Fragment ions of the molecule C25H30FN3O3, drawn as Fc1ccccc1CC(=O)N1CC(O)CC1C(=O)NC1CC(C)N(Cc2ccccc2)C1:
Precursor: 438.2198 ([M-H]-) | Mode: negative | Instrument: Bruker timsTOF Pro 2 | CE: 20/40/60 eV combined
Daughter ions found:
112.0398 (2), 135.0256 (3), 243.1485 (3), 245.1660 (5), 258.1618 (3), 284.1757 (7), 300.1727 (9), 302.1883 (100), 438.2203 (38)
Collision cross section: 205.8
